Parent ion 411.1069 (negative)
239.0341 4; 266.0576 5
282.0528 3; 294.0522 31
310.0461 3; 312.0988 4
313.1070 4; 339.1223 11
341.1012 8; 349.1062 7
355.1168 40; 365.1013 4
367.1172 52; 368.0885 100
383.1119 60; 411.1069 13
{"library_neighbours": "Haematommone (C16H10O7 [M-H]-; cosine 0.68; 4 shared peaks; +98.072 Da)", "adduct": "[M-H]-", "candidate_formulas": "C17H29ClO5S2 (-0.8 ppm), C10H17F5N6O6 (+2.9 ppm), C22H20O8 (-4.0 ppm); 112 CHNOPSFCl formulas within 5 ppm", "formula": "C22H20O8", "fragments": "383.1119 C21H19O7-; 368.0885 C20H16O7-; 367.1172 C21H19O6-; 355.1168 C20H19O6-; 294.0522 C17H10O5-", "smiles": "c12c(O)c3c(cc1oc1c(CCC(C)(C)O)ccc(O)c1c2=O)OC1OC=CC31O", "name": "Austocystin D", "instrument": "Orbitrap ID-X", "collision_energy": "NCE 45%"}
